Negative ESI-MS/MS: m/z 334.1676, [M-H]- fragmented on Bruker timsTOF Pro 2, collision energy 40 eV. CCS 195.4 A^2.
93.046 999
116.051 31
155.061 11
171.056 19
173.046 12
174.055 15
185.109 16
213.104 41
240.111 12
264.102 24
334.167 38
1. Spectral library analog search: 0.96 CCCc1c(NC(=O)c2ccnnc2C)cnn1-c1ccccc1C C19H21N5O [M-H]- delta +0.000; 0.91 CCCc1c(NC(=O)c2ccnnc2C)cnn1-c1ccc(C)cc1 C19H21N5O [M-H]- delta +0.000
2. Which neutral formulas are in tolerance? C13H26ClF4N3 (-0.8 ppm), C19H21N5O (+0.8 ppm), C19H29NS2 (+2.2 ppm), C16H22FN5O2 (-2.6 ppm), C18H25NO5 (+4.8 ppm); 28 CHNOPSFCl formulas within 10 ppm
3. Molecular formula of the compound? C19H21N5O
4. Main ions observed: 213.104 C13H13N2O-, 93.046 C5H5N2-
5. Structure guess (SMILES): CCCc1c(NC(=O)c2cnnc(C)c2)cnn1-c1ccc(C)cc1
